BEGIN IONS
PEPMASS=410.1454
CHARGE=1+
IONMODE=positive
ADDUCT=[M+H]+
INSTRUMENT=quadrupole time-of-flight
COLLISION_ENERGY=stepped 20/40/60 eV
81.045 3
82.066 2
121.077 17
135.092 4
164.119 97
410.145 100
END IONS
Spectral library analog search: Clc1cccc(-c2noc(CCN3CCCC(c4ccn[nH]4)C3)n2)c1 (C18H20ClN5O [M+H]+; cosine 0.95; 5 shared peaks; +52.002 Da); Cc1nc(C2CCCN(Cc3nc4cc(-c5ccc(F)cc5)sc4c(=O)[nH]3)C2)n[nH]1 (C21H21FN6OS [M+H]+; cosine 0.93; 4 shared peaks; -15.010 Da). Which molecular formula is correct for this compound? C21H20FN5OS. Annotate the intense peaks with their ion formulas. 164.119 C9H14N3+. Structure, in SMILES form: O=c1[nH]c(CN2CCCC(c3ccn[nH]3)C2)nc2cc(-c3ccc(F)cc3)sc12.
